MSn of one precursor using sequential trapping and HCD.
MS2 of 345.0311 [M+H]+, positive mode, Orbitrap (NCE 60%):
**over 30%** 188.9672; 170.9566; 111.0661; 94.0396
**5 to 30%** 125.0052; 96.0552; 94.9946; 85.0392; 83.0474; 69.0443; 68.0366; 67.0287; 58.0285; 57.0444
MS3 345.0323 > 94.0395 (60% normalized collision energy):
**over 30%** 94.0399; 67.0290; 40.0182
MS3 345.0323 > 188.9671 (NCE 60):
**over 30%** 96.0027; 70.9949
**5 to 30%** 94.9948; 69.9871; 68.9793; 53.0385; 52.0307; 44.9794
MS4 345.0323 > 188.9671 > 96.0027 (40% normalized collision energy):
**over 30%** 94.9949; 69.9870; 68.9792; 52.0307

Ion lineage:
C11H13N4O5S2+ -(C7H9NO5S2)-> C4H4N3+
C11H13N4O5S2+ -(C5H8N4O2)-> C6H5O3S2+ -(CHO3S)-> C5H4S+
{"formula": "C11H12N4O5S2", "smiles": "Cc1cc(S(=O)(=O)Nc2cnn(CC(N)=O)c2)sc1C(=O)O"}
